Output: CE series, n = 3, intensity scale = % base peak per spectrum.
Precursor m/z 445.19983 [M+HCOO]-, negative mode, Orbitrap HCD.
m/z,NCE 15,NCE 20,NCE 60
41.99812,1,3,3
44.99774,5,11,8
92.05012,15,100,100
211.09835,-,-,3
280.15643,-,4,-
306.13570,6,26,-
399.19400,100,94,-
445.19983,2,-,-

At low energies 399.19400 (C23H23N6O-) dominates the spectrum; 92.05012 (C6H6N-) does so at high energies.
- Peak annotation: 399.19400 C23H23N6O-; 306.13570 C17H16N5O-; 92.05012 C6H6N-
- Which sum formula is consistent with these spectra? C23H24N6O
- Connectivity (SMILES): N1(C(=O)Nc2ccccc2)CCC(Nc2nc(-c3cccnc3)nc3c2CCC3)C1
